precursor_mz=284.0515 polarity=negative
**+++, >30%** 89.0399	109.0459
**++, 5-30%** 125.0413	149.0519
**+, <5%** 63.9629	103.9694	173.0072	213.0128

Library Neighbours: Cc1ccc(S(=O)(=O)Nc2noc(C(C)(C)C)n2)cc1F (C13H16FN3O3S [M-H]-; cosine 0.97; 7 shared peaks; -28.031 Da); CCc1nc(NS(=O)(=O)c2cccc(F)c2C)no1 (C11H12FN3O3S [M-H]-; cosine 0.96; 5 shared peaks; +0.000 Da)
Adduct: [M-H]-
Neutral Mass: 285.0583
Formula: C11H12FN3O3S
Smiles: CCc1nc(NS(=O)(=O)c2cc(C)cc(F)c2)no1
Instrument: Bruker timsTOF Pro 2
Collision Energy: 60 eV
Ccs: 162.5
